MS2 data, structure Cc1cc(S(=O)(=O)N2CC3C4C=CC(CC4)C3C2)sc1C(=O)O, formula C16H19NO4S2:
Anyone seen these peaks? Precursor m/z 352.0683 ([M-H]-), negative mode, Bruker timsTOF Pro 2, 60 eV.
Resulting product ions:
High:
70.9961, 80.9805 [C4HS-], 97.0115 [C5H5S-]
Mid:
212.0750 [C10H14NO2S-], 63.9639 [O2S-], 308.0785 [C15H18NO2S2-], 96.0036 [C5H4S-], 111.9993 [C5H4OS-]
CCS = 180.3
